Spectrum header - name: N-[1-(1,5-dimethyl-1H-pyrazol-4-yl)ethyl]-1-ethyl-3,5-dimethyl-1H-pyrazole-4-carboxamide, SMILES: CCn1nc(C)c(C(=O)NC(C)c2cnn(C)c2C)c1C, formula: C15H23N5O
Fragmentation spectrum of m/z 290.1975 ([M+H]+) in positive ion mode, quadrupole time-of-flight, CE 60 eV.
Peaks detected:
m/z: 80.050,81.058,82.029,82.066,94.066,95.061,96.081,97.077,107.061,108.069,121.077,122.048,123.056,123.092,125.108,151.088
abundance: 15,8,3,12,4,8,5,44,8,10,2,2,100,74,7,15
label: C5H6N+,-,-,-,C6H8N+,C5H7N2+,-,C5H9N2+,C6H7N2+,C6H8N2+,C7H9N2+,-,C6H7N2O+,C7H11N2+,C7H13N2+,C8H11N2O+
